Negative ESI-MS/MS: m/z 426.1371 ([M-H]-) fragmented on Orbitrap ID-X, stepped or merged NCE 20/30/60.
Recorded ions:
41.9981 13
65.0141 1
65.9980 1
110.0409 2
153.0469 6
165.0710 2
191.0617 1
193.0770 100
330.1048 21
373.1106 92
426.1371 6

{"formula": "C24H18FN5O2", "smiles": "N#CCCn1cc(C(=O)Nc2ccc(F)c(C(N)=O)c2)c(-c2cccc3ccccc23)n1"}
